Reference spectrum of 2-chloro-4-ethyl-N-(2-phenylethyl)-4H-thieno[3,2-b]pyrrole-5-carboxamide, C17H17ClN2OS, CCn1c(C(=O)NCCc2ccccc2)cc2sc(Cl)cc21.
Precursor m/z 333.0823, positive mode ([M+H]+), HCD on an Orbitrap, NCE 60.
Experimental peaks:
# Tall (30-100%)
211.993,151.045,105.070
# Medium (5-30%)
186.014,155.967,149.029,136.022,130.972
